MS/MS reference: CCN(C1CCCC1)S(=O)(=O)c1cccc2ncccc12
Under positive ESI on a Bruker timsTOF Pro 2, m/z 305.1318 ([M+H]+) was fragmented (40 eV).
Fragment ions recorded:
• 112.113 <0.120> = C7H14N+
• 128.050 <0.032> = C9H6N+
• 129.058 <1.000> = C9H7N+
• 130.066 <0.426> = C9H8N+
• 144.069 <0.030>
• 145.053 <0.034>
• 146.061 <0.148>
• 194.028 <0.113> = C9H8NO2S+
• 209.039 <0.057> = C9H9N2O2S+
• 237.070 <0.398> = C11H13N2O2S+
• 305.132 <0.022> = C16H21N2O2S+
